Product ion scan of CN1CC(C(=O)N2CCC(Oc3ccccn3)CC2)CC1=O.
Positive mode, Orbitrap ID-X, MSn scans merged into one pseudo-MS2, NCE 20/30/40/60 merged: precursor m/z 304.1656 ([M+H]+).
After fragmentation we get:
mass_to_charge <- c(44.0494, 51.0229, 84.0806, 96.0442, 98.0598, 166.0862, 209.1284, 304.1648)
rel_int <- c(19, 9, 43, 27, 12, 16, 100, 24)
